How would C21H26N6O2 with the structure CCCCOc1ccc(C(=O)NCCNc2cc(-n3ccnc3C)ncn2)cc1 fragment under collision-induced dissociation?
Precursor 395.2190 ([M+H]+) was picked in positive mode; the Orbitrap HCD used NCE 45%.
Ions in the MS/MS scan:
mz,intensity
105.0695,145
121.0281,999
164.0705,28
176.0931,133
177.0909,653
202.1090,21
220.1335,41
395.2197,36
